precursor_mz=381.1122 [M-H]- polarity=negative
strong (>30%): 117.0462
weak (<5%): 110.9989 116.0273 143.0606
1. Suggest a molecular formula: C20H19ClN4O2
2. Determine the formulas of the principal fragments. 117.0462 C7H5N2-
3. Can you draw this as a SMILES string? O=C(c1cccc(Cl)c1)N1CCCN(C(=O)c2n[nH]c3ccccc23)CC1
4. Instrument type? Bruker timsTOF Pro 2
5. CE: 60 eV
6. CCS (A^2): 186.9
